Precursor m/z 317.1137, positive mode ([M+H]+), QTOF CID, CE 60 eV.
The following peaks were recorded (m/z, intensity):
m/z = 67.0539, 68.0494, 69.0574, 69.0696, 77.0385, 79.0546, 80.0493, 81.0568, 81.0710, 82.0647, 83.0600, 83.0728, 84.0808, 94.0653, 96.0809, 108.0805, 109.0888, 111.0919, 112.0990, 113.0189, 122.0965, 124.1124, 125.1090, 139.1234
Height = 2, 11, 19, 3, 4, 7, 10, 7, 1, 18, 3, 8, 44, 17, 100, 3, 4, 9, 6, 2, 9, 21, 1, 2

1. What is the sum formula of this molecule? C14H18F2N2O2S
2. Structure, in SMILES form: O=S(=O)(NC1CCN2CCCCC12)c1cc(F)ccc1F
